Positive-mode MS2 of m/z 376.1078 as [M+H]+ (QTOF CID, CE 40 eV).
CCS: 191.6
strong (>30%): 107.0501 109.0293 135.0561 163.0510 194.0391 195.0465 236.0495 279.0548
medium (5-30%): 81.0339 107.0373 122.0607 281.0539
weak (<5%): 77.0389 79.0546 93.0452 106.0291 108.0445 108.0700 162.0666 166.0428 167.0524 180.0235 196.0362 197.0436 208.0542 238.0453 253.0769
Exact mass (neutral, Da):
375.1001
Q: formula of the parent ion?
C16H18N5O4S+
What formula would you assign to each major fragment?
279.0548 C11H11N4O3S+, 236.0495 C10H10N3O2S+, 208.0542 C9H10N3OS+, 194.0391 C8H8N3OS+, 163.0510 C8H7N2O2+, 135.0561 C7H7N2O+, 109.0293 C6H5O2+, 81.0339 C5H5O+
The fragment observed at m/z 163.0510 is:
C8H7N2O2+
Which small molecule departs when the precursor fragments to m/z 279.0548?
C5H7NO
Proposed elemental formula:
C16H17N5O4S
Anyone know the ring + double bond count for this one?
11
Substructures:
amide; imide; urea; thioether; furan
Best-matching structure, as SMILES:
Cc1occc1-c1nnc(SCC(=O)NC(=O)NCc2ccco2)n1C
